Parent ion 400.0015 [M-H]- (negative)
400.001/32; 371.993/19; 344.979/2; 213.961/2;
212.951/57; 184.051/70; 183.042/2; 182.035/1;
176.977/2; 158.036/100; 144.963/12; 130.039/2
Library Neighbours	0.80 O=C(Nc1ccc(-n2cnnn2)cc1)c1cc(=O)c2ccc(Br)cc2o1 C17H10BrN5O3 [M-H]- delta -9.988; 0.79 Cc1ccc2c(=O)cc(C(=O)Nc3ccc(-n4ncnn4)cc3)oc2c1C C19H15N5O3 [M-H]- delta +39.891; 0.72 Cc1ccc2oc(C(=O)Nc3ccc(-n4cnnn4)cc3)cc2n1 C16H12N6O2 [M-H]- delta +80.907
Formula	C17H9Cl2N5O3
Fragments	212.951 C9H3Cl2O2-
Smiles	O=C(Nc1ccc(-n2ncnn2)cc1)c1cc(=O)c2cc(Cl)cc(Cl)c2o1
Name	6,8-dichloro-4-oxo-N-[4-(2H-1,2,3,4-tetrazol-2-yl)phenyl]-4H-chromene-2-carboxamide
Instrument	Bruker timsTOF Pro 2
Collision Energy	stepped 20/40/60 eV
Ccs	192.2
